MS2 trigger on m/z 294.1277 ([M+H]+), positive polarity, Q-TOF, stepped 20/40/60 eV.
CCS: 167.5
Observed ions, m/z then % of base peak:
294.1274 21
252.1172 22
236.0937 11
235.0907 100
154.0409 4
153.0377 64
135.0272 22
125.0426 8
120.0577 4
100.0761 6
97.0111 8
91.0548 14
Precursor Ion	C14H20N3O2S+
Fragments	252.1172 C12H18N3OS+; 235.0907 C12H15N2OS+; 125.0426 C7H9S+; 100.0761 C5H10NO+
Neutral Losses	C2H2O (ketene) to 252.1172
Formula	C14H19N3O2S
Rdbe	7
Groups	amide; thiophene
Name	N-(2-{5-[3-(propan-2-yl)thiophen-2-yl]-1,2,4-oxadiazol-3-yl}propan-2-yl)acetamide
Smiles	CC(=O)NC(C)(C)c1noc(-c2sccc2C(C)C)n1
